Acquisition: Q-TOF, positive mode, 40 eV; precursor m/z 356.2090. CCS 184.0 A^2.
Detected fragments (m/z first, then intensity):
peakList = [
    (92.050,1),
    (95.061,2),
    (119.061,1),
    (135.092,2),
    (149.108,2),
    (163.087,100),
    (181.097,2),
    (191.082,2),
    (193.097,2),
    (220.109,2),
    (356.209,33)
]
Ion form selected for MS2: [M+H]+
Predicted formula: C19H25N5O2
What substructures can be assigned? amide; pyridine; morpholine; pyrrolidine; pyrazole
Structure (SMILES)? C(c1cnn(C)c1)C1CCN(C(=O)c2cc(N3CCOCC3)ccn2)C1
